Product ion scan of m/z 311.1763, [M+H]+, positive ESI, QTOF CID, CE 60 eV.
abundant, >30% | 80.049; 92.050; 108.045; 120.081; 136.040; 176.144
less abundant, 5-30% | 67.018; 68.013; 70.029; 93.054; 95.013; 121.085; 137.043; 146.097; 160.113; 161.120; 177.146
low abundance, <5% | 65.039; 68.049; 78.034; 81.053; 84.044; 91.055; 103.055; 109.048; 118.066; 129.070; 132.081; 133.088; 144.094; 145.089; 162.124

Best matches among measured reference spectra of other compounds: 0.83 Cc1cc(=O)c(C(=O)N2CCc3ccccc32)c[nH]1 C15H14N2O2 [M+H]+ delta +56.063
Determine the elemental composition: C19H22N2O2
Major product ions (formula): 136.040 C7H6NO2+; 120.081 C8H10N+; 92.050 C6H6N+
Notes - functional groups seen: amide; benzene ring; pyridine
Give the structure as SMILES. Cc1cc(=O)c(C(=O)N2CCc3cc(C(C)(C)C)ccc32)c[nH]1
Which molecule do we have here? 5-(5-tert-butyl-2,3-dihydro-1H-indole-1-carbonyl)-2-methyl-1,4-dihydropyridin-4-one
